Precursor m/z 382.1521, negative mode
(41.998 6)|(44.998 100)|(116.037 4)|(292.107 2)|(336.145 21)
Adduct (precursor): [M+HCOO]-. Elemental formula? C18H19N5O2. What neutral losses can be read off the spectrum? CH2O2 (formic acid from the adduct) to 336.145. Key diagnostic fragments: 41.998 = cyanate. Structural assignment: CC(C)(C)c1ccc(Oc2nnnn2-c2ccc(C(N)=O)cc2)cc1. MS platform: Orbitrap ID-X. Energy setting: stepped or merged NCE 15/20/60.
